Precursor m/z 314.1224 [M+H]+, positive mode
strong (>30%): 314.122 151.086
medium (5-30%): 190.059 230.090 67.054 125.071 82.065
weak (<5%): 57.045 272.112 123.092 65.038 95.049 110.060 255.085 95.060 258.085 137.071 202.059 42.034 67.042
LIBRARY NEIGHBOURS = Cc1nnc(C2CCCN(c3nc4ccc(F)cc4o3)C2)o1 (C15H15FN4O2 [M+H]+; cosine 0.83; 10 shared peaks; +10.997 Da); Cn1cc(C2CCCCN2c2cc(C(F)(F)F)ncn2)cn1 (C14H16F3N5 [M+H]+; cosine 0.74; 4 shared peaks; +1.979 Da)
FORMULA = C13H14F3N5O
PRECURSOR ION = C13H15F3N5O+
SMILES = C1CC(c2nnc(C)o2)CN(c2nccc(C(F)(F)F)n2)C1
INSTRUMENT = Orbitrap ID-X
COLLISION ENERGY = NCE 20/45/60 merged
